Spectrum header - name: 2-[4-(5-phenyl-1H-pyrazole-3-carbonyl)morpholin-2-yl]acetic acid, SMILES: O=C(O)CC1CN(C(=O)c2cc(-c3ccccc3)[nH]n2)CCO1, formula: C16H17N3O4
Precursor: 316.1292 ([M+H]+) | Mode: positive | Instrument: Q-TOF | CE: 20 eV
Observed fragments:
110.060|15 [C6H8NO+]
128.071|10 [C6H10NO2+]
171.056|99 [C10H7N2O+]
189.066|9
256.109|83 [C14H14N3O2+]
298.119|16 [C16H16N3O3+]
316.130|100 [C16H18N3O4+]
Ion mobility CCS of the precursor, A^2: 171.1
